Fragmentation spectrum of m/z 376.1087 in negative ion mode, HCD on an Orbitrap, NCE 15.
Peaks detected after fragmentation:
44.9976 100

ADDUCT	[M+HCOO]-
FORMULA	C15H17N5O2S
SMILES	NC(=O)C1CCN(C(=O)c2snc(-c3ccccn3)c2N)CC1
NAME	1-[4-AMINO-3-(PYRIDIN-2-YL)-1,2-THIAZOLE-5-CARBONYL]PIPERIDINE-4-CARBOXAMIDE
